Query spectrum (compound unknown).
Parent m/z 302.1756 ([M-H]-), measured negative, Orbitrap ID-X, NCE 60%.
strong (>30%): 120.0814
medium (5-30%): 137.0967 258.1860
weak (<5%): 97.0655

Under [M-H]-, neutral M equals 302.1756 + 1.0073 = 303.1829 Da.
Even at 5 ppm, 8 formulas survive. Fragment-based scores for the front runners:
C13H26ClN5O +1.0 ppm, 84%
C12H26N5O2P +1.5 ppm, 84%
C18H25NO3 -1.9 ppm, 100%
C18H25NO3 accounts for m/z 258.1860 as C17H24NO-, something the runner-up C13H26ClN5O cannot do.
Fragment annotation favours C18H25NO3, with a -1.9 ppm error and RDBE of 7.
Formulas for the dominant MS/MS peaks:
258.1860 C17H24NO-, loss of carbon dioxide (CO2)
137.0967 C9H13O-, loss of C9H11NO2
120.0814 C8H10N-, loss of C10H14O3
97.0655 C6H9O-, loss of C12H15NO2
Structure: Cc1ccc(NC(=O)C2CCC(C)(C(=O)O)C2(C)C)cc1C (C18H25NO3).
WARNING: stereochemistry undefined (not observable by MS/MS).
